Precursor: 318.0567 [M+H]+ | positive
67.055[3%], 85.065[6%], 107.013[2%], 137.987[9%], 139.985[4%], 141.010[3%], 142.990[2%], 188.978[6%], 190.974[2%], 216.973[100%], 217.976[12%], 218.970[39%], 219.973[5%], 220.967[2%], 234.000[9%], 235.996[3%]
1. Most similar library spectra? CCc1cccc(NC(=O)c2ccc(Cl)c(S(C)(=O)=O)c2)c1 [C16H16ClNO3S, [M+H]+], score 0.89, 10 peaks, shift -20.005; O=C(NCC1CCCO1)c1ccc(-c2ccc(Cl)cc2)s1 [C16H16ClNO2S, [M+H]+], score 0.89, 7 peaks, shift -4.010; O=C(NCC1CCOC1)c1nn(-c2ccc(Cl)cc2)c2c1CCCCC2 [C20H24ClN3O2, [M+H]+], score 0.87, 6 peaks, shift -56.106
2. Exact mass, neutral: 317.0489
3. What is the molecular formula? C13H16ClNO4S
4. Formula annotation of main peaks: 234.000 C8H9ClNO3S+, 216.973 C8H6ClO3S+, 188.978 C7H6ClO2S+, 85.065 C5H9O+, 67.055 C5H7+
5. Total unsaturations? 6
6. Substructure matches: amide; sulfone; benzene ring; aryl chloride
7. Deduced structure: CS(=O)(=O)c1ccc(Cl)c(C(=O)NCC2CCCO2)c1
8. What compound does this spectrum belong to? 2-chloro-5-methanesulfonyl-N-[(oxolan-2-yl)methyl]benzamide
9. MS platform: Bruker timsTOF Pro 2
10. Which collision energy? 40 eV
11. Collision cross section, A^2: 172.6
